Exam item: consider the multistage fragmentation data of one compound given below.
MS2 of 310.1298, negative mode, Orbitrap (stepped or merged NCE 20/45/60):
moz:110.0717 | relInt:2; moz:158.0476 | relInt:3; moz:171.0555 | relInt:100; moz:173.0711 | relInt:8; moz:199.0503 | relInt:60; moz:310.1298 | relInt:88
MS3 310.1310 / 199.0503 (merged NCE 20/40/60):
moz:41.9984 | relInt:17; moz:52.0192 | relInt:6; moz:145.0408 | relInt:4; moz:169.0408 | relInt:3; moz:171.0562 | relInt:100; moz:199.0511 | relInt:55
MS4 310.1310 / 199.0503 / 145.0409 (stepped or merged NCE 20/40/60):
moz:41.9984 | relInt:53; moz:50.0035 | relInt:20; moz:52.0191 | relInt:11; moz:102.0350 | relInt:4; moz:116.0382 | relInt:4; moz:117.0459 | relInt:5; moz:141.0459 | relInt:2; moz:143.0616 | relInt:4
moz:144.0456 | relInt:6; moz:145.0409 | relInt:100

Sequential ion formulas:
C16H16N5O2-, minus C5H9N3 gives C11H7N2O2-, minus C3H2O gives C8H5N2O-
Which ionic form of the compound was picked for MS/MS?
[M-H]-
Suggest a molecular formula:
C16H17N5O2
Give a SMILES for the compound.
Cc1n[nH]c(C)c1NC(=O)CCc1nc(=O)c2ccccc2[nH]1
